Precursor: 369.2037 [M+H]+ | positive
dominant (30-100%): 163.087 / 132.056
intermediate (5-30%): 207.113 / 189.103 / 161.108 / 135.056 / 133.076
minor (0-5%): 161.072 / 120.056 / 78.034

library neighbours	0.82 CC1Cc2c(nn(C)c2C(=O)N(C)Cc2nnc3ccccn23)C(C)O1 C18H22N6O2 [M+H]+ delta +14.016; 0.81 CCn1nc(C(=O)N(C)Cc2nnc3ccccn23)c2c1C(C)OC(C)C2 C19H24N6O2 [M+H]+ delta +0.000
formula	C19H24N6O2
smiles	CCn1nc2c(c1C(=O)N(C)Cc1nnc3ccccn13)CC(C)OC2C
instrument	Bruker timsTOF Pro 2
collision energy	40 eV
ccs	194.8
